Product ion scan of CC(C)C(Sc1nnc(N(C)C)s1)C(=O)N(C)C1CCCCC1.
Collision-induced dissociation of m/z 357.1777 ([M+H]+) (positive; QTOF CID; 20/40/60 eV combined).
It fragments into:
high (> 30 %)	244.0586
mid (5–30 %)	83.0862 88.0222 216.0632 357.1787
low (≤ 5 %)	160.0004
Ion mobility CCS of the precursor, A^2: 187.0
